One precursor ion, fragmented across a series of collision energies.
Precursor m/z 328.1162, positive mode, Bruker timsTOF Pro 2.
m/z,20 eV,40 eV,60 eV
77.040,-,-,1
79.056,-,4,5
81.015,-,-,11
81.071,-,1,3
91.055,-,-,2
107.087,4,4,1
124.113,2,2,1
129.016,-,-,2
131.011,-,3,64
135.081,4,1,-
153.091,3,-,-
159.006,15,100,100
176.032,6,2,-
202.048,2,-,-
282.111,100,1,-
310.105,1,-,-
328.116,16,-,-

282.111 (C15H15F3NO+) dominates at low energy and 159.006 (C7H2F3O+) at high energy.
ADDUCT	[M+H]+
FORMULA	C16H16F3NO3
SMILES	O=C(O)C1CC2CCCCC2N1C(=O)c1ccc(F)c(F)c1F
